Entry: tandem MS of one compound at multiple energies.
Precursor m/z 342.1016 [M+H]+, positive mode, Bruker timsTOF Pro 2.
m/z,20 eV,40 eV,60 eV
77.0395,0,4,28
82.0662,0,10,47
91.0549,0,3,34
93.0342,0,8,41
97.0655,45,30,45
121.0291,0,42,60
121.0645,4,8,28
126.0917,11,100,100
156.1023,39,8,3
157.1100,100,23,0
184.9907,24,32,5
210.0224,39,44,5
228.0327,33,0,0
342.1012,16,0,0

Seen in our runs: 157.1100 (C8H15NO2+) tops the low-energy scan, 126.0917 (C7H12NO+) tops the high-energy scan.
Q: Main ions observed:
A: 228.0327 C9H10NO4S+; 210.0224 C9H8NO3S+; 184.9907 C7H5O4S+; 157.1100 C8H15NO2+; 156.1023 C8H14NO2+; 126.0917 C7H12NO+; 121.0645 C8H9O+; 121.0291 C7H5O2+
Q: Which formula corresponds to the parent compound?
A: C15H19NO6S
Q: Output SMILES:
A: O=C(O)c1ccccc1S(=O)(=O)N1CCOC2(CCOCC2)C1
